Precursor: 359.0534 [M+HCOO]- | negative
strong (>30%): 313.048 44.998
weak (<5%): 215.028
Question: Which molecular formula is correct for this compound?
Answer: C16H14N2OS2
Question: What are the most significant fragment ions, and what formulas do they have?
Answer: 313.048 C16H13N2OS2-; 215.028 C11H7N2OS-
Question: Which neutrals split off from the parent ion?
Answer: CH2O2 (formic acid from the adduct) to 313.048
Question: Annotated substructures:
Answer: amide, pyridine, thiophene
Question: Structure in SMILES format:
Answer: O=C(Cc1ccsc1)NCc1ccnc(-c2cccs2)c1
Question: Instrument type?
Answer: Orbitrap ID-X
Question: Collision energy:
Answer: NCE 20
